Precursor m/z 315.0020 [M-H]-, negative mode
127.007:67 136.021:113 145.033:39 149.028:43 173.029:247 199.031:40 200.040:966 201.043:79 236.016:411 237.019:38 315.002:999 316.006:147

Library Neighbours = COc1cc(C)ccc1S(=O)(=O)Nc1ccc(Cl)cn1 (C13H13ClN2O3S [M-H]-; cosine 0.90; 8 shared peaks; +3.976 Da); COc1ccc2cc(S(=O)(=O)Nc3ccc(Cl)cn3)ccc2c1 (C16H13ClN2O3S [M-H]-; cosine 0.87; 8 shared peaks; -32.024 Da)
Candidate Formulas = C20H6ClFO (+0.5 ppm), C9H13FO7S2 (+1.9 ppm), C12H10ClFN2O3S (+2.6 ppm), C7H10F2N4O4S2 (-5.9 ppm), C9H14ClO8P (-7.0 ppm); 97 CHNOPSFCl formulas within 10 ppm
Formula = C12H10ClFN2O3S
Precursor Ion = C12H9ClFN2O3S-
Smiles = COc1cc(S(=O)(=O)Nc2ccc(Cl)cn2)ccc1F
Name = N-(5-chloropyridin-2-yl)-4-fluoro-3-methoxybenzene-1-sulfonamide
Instrument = Bruker timsTOF Pro 2
Collision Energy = 20/40/60 eV combined
Ccs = 166.3
